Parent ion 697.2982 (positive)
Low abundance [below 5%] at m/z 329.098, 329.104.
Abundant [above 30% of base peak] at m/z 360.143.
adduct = [2M+Na]+
formula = C18H19N5O2
precursor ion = C36H38N10NaO4+
groups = amide, urea, benzene ring, pyrazole
smiles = CNC(=O)NCCC(=O)Nc1ccc(-n2ncc3ccccc32)cc1
name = N-[4-(1H-indazol-1-yl)phenyl]-3-[(methylcarbamoyl)amino]propanamide
instrument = Bruker timsTOF Pro 2
collision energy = 60 eV
ccs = 259.3
